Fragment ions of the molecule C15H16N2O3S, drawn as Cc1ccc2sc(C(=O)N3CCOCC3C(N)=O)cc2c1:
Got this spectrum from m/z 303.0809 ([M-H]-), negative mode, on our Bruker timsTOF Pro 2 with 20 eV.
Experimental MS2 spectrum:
111.0192 8 C4H3N2O2-
147.0276 100 C9H7S-
155.0469 42 C6H7N2O3-
CCS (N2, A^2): 173.1
